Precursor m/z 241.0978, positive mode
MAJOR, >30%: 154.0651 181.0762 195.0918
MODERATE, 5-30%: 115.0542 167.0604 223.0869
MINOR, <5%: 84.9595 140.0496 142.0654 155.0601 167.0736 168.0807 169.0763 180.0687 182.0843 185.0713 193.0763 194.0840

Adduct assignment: [M+H]+. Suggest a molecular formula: C14H12N2O2. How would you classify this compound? Harmala alkaloids. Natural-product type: Alkaloids / Tryptophan alkaloids. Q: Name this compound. 3-(9H-pyrido(3,4-b)indol-1-yl)propanoic acid. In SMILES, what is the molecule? n1ccc2c([nH]c3ccccc32)c1CCC(=O)O. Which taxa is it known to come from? Picrasma quassioides, Eurycoma longifolia, Aerva lanata and others. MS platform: Orbitrap ID-X. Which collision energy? NCE 60%.
